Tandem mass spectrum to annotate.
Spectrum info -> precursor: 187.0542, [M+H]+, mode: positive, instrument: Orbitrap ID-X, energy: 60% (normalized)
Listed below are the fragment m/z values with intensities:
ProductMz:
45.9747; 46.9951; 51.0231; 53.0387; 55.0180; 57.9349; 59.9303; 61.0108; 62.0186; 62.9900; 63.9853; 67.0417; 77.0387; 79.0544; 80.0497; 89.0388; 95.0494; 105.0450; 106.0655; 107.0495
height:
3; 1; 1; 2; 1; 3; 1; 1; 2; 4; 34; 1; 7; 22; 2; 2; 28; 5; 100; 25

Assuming [M+H]+, subtracting the adduct gives 187.0542 - 1.0073 = 186.0469 Da for the neutral.
Filtering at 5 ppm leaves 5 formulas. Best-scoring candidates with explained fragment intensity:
C15H6 -0.1 ppm, 14%
C4H11FN2O3S -2.8 ppm, 18%
C7H10N2O2S +3.4 ppm, 98%
m/z 79.0544: C6H7+ (C7H10N2O2S); unassigned (C4H11FN2O3S).
Fragment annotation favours C7H10N2O2S, with a +3.4 ppm error and RDBE of 4.
Here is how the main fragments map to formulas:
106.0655 C7H8N+, loss of H3NO2S
79.0544 C6H7+, loss of CH4N2O2S
77.0387 C6H5+, loss of CH6N2O2S; phenyl
63.9853 H2NOS+, loss of C7H9NO
Verdict: mafenide, formula C7H10N2O2S, SMILES c1(CN)ccc(S(N)(=O)=O)cc1.
Similar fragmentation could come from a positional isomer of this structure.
